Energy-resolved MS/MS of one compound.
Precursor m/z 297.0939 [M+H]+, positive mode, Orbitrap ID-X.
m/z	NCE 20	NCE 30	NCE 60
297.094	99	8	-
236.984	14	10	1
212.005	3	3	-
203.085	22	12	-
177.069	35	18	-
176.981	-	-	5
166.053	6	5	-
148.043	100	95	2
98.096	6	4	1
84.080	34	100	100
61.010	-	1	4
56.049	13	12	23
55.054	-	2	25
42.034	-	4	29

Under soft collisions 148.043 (C5H10NO2S+) leads; under hard collisions 84.080 (C5H10N+) leads.
Fragments	203.085 C8H15N2O2S+; 177.069 C6H13N2O2S+; 148.043 C5H10NO2S+; 84.080 C5H10N+; 56.049 C3H6N+; 55.054 C4H7+; 42.034 C2H4N+
Formula	C10H20N2O4S2
Smiles	CCS(=O)(=O)C1CN(S(=O)(=O)N2CCCCC2)C1
